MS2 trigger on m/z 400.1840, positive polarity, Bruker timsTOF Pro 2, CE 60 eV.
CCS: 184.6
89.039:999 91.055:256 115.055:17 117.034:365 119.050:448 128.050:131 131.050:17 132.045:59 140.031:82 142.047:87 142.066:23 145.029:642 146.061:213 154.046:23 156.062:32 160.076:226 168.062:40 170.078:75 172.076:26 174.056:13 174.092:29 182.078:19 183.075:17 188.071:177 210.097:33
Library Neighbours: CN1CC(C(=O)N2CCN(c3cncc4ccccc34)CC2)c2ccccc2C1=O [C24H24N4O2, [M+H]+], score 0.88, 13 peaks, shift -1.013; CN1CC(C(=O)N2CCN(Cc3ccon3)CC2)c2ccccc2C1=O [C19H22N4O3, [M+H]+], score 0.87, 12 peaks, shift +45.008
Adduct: [M+H]+
Formula: C22H23F2N3O2
Fragments: 145.029 C9H5O2+, 119.050 C8H7O+, 117.034 C8H5O+
Rdbe: 12
Groups: amide, lactam, aniline nitrogen, benzene ring, aryl fluoride
Smiles: CN1CC(C(=O)N2CCCN(c3ccc(F)c(F)c3)CC2)c2ccccc2C1=O
